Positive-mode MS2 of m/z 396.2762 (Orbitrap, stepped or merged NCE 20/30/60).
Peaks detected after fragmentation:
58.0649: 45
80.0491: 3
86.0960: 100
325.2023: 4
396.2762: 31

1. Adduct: [M+H]+
2. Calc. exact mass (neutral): 395.2685
3. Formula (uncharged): C23H33N5O
4. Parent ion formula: C23H34N5O+
5. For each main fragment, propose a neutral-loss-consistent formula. 325.2023 C19H25N4O+; 86.0960 C5H12N+; 80.0491 C5H6N+; 58.0649 C3H8N+
6. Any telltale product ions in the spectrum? 58.0649 = dimethyliminium
7. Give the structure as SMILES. Cc1nc2cc(NC(=O)C(CC(C)C)n3cccc3)ccc2n1CCCN(C)C
